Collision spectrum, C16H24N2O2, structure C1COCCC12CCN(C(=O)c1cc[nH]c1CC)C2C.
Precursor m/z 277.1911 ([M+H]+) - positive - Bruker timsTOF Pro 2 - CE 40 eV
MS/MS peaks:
+++ [30-100%]: 122.061 [C7H8NO+]
++ [5-30%]: 152.107 [C9H14NO+],112.077 [C6H10NO+],110.097 [C7H12N+],95.086 [C7H11+],94.066 [C6H8N+],93.071 [C7H9+],79.055 [C6H7+]
+ [0-5%]: 121.102 [C9H13+],109.102 [C8H13+],107.086 [C8H11+],107.038 [C6H5NO+],105.071 [C8H9+],91.055 [C7H7+],81.071 [C6H9+],77.039 [C6H5+]
Ion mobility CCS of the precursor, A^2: 166.3
